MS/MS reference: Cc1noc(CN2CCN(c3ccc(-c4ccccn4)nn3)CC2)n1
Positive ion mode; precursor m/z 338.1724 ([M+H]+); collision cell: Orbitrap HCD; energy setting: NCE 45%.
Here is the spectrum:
199.0975[100] [C11H11N4+] | 225.1131[30] [C13H13N4+] | 173.0819[26] [C9H9N4+] | 82.0648[23] [C5H8N+] | 254.1397[14] [C14H16N5+] | 197.0818[9] [C11H9N4+] | 80.0491[5] [C5H6N+] | 158.0709[3] [C9H8N3+]
